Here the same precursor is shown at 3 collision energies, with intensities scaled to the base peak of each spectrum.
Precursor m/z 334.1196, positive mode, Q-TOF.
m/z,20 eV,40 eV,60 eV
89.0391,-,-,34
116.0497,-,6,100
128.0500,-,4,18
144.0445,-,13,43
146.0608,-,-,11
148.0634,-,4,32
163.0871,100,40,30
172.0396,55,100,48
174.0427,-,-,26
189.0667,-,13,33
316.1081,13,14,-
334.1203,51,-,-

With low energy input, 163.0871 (C9H11N2O+) is the prominent product ion; with high energy input, 116.0497 (C8H6N+) is.
adduct	[M+H]+
fragments	316.1081 C19H14N3O2+, 189.0667 C10H9N2O2+, 174.0427 C9H6N2O2+, 172.0396 C10H6NO2+, 163.0871 C9H11N2O+, 148.0634 C8H8N2O+, 146.0608 C9H8NO+, 144.0445 C9H6NO+
formula	C19H15N3O3
smiles	O=c1c(C(=O)Nc2ccc3oc(CC)nc3c2)c[nH]c2ccccc12
name	N-(2-ethyl-1,3-benzoxazol-5-yl)-4-oxo-1,4-dihydroquinoline-3-carboxamide
